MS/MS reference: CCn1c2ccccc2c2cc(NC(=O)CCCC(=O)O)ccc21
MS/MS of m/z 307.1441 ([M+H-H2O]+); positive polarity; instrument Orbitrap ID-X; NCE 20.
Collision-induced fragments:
mz=195.1235 int=155 | mz=211.1227 int=83 = C14H15N2+ | mz=279.1493 int=499 = C18H19N2O+ | mz=307.1441 int=1000 = C19H19N2O2+.
